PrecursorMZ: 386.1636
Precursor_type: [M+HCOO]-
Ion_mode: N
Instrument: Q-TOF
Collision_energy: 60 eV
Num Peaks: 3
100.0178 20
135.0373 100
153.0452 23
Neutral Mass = 341.1652
Candidate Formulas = C18H20FN5O (+0.6 ppm), C11H28N5O3PS (+1.0 ppm), C12H25ClFN5O3 (+7.0 ppm), C20H23NO4 (+7.9 ppm), C10H21F2N7O4 (+9.1 ppm); 37 CHNOPSFCl formulas within 10 ppm
Formula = C18H20FN5O
Fragments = 153.0452 C10H5N2-; 135.0373 C7H4FN2-; 100.0178 C7H2N-
Smiles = Cn1cc(C(=O)NCC2CCN(c3ccc(C#N)cc3F)CC2)cn1
Name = N-{[1-(4-cyano-2-fluorophenyl)piperidin-4-yl]methyl}-1-methyl-1H-pyrazole-4-carboxamide
